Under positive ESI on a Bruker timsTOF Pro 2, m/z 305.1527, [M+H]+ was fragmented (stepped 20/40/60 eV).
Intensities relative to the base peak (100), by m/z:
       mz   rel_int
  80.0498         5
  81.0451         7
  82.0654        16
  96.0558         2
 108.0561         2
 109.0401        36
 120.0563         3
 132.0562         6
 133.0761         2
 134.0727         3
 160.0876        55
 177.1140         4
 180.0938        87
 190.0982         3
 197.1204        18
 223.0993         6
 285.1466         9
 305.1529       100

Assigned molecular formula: C14H17FN6O. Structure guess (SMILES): Cc1nc(C(=O)NCC2CC(F)CN2c2cccnn2)c[nH]1.
